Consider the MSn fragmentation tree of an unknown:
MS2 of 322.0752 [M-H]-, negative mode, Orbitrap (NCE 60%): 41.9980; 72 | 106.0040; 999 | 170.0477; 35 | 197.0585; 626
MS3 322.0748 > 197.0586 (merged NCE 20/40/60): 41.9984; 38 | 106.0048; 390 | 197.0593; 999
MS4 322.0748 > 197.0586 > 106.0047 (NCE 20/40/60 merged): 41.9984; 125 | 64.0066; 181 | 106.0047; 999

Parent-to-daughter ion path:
C18H13ClN3O- -(C7H6Cl)-> C11H7N3O- -(C7H7)-> C4N3O-
formula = C18H14ClN3O
smiles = c1(-c2cccc(C)c2)nc(C#N)c(NCc2ccccc2Cl)o1
name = 5-[(2-chlorobenzyl)amino]-2-(3-methylphenyl)-1,3-oxazole-4-carbonitrile
